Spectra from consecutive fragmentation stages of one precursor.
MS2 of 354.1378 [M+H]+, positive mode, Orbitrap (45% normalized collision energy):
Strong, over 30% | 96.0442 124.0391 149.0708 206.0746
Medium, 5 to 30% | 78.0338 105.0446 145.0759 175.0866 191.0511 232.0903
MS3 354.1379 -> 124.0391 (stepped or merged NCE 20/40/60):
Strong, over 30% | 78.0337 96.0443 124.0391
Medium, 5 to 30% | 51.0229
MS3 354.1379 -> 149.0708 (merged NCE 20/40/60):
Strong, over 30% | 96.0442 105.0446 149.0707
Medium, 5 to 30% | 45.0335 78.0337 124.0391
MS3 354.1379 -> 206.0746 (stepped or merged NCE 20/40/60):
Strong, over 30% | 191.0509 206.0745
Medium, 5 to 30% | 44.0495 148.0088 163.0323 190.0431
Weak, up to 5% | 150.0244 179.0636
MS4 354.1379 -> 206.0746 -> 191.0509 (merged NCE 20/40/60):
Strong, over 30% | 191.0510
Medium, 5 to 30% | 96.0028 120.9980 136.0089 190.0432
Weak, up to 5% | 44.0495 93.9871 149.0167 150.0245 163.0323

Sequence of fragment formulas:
C18H20N5OS+ -(C10H11N3S)-> C8H9N2O+
C18H20N5OS+ -(C8H8N2O)-> C10H12N3S+ -(CH3)-> C9H9N3S+
Determine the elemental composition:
C18H19N5OS
Best-matching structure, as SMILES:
C(C)c1cc2c(N3CCN(C(=O)c4ccccn4)CC3)ncnc2s1
